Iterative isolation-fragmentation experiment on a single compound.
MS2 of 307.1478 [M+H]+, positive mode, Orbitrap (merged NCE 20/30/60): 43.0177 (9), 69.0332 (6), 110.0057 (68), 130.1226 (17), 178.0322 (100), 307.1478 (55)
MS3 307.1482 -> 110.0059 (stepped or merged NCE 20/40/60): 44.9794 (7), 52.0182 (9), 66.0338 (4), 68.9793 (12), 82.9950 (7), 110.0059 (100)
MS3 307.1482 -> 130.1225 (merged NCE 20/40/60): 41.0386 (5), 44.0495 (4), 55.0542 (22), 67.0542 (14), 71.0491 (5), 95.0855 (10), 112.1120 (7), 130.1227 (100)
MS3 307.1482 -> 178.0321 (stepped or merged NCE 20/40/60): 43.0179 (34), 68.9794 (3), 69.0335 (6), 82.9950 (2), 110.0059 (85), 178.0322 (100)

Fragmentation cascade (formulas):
C16H23N2O2S+ -(C9H7NOS)-> C7H16NO+
C16H23N2O2S+ -(C7H15NO)-> C9H8NOS+
FORMULA: C16H22N2O2S
SMILES: Cc1oc(-c2cccs2)nc1CN1CCCC(CCO)C1
